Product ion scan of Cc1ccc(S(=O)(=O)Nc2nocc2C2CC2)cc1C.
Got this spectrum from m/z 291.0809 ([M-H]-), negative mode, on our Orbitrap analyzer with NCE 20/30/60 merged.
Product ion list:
ProductMz: 63.9619 105.0704 169.0322 291.0805
Abundance: 0.40 0.05 1.00 0.29
label: [O2S-] [C8H9-] [C8H9O2S-] [C14H15N2O3S-]
